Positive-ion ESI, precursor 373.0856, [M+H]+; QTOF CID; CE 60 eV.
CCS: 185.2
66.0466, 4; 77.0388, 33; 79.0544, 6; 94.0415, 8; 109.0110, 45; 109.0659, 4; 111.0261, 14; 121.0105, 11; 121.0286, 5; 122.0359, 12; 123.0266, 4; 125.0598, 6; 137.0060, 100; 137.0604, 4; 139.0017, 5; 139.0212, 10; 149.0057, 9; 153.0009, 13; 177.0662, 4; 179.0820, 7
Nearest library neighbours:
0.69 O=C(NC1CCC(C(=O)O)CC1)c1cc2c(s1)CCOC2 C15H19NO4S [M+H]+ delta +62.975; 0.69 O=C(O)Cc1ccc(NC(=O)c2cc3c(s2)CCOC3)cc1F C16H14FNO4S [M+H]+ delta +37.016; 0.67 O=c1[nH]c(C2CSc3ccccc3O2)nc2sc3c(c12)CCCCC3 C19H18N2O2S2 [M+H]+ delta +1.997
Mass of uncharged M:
372.0780
Which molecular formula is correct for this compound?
C18H16N2O5S
Best-matching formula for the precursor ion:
C18H17N2O5S+
Neutral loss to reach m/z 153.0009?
C11H12N2O3
Best-matching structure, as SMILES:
COc1ccc(-c2noc(CSc3ccccc3C(=O)O)n2)cc1OC
